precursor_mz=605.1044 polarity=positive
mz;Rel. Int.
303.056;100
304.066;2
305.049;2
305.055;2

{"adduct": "[2M+H]+", "neutral_mass": "302.0492", "formula": "C12H15ClN2O3S", "instrument": "Bruker timsTOF Pro 2", "collision_energy": "20 eV", "ccs": "218.6"}
